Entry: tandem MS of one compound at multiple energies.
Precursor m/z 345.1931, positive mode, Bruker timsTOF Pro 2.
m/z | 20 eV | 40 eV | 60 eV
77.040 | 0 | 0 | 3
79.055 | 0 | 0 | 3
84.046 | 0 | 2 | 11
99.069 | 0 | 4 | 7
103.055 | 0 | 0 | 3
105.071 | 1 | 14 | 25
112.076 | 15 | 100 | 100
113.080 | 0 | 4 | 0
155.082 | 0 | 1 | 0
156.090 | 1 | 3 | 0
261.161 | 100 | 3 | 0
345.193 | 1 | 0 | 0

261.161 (C15H21N2O2+) is most intense at low collision energy but is overtaken by 112.076 (C6H10NO+) at high collision energy.
- Ionization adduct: [M+H]+
- What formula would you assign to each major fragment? 261.161 C15H21N2O2+; 112.076 C6H10NO+; 105.071 C8H9+; 84.046 C4H6NO+
- From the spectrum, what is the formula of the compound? C18H24N4O3
- Resolved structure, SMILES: Cc1ccc(CNC(=O)CN2CCOC(C)C2c2nc(C)no2)cc1
- State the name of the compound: 2-[(2R,3S)-2-methyl-3-(3-methyl-1,2,4-oxadiazol-5-yl)morpholin-4-yl]-N-[(4-methylphenyl)methyl]acetamide
